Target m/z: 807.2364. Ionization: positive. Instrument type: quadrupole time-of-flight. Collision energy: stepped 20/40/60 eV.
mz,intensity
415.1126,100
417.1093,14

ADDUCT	[2M+Na]+
FORMULA	C19H24N2O3S2
